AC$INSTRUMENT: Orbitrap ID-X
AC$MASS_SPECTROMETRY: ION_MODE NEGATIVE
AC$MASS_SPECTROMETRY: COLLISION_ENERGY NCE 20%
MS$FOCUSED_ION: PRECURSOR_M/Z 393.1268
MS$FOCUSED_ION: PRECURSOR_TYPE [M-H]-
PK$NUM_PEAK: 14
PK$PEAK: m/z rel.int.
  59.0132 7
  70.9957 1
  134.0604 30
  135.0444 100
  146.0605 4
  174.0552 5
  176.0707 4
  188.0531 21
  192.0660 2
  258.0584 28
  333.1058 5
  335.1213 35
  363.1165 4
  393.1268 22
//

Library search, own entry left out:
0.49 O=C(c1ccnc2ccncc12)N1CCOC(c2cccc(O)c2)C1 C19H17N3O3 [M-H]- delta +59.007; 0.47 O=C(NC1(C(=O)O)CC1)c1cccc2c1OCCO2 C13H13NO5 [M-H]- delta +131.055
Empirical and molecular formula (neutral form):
C22H22N2O3S
Formula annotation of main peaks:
335.1213 C20H19N2OS-, 333.1058 C20H17N2OS-, 258.0584 C14H12NO2S-, 188.0531 C11H10NS-, 174.0552 C10H8NO2-, 135.0444 C8H7O2-, 134.0604 C8H8NO-, 59.0132 C2H3O2-
Number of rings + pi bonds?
13
functional_groups:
amide; ketone; benzene ring; thiazole
Connectivity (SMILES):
CC(=O)c1ccc(OCC(=O)NCc2sc(-c3ccccc3C)nc2C)cc1
